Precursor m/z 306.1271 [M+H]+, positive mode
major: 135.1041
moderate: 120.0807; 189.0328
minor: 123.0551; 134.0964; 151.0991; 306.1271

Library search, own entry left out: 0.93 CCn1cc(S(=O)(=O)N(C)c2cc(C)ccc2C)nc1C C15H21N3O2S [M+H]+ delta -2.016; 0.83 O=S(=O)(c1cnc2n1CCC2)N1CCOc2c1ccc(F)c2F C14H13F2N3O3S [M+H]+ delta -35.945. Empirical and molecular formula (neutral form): C15H19N3O2S. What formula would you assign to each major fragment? 135.1041 C9H13N+; 120.0807 C8H10N+. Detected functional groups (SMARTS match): aniline nitrogen, sulfonamide, benzene ring, imidazole. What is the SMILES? CCc1cccc(C)c1NS(=O)(=O)c1cnc2n1CCC2. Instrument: Orbitrap ID-X. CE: NCE 30%.
